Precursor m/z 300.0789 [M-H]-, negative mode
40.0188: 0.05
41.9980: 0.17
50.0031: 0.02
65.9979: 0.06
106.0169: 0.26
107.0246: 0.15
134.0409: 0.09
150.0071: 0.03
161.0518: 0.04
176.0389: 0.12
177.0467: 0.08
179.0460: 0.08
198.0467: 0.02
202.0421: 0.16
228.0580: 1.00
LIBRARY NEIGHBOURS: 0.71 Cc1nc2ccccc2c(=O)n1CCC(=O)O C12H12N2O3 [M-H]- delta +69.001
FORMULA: C15H12FN3O3
PRECURSOR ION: C15H11FN3O3-
FRAGMENTS: 228.0580 C12H7FN3O-, 41.9980 CNO-
RDBE: 11
SMILES: CCOC(=O)c1cn2cc(-c3ccc(F)cc3)[nH]c(=O)c2n1
NAME: ethyl 6-(4-fluorophenyl)-8-oxo-7H,8H-imidazo[1,2-a]pyrazine-2-carboxylate
INSTRUMENT: Orbitrap ID-X
COLLISION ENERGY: 60% (normalized)
